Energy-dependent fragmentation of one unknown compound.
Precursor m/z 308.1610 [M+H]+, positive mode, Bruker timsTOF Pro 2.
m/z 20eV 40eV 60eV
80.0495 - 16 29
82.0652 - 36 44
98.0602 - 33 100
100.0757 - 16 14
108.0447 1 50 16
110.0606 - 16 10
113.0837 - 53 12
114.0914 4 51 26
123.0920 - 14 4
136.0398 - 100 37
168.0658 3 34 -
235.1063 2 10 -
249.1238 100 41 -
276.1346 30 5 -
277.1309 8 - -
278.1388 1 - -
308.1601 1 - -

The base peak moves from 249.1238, C13H17N2O3+, at the lowest energy to 98.0602, C5H8NO+, at the highest.
{"fragments": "276.1346 C14H18N3O3+, 249.1238 C13H17N2O3+, 168.0658 C8H10NO3+, 136.0398 C7H6NO2+, 123.0920 C7H11N2+, 114.0914 C6H12NO+, 113.0837 C6H11NO+, 110.0606 C6H8NO+", "formula": "C15H21N3O4", "smiles": "c1(C(=O)N2CCCC2(COC)C(=O)NC)cc(C2CC2)no1"}
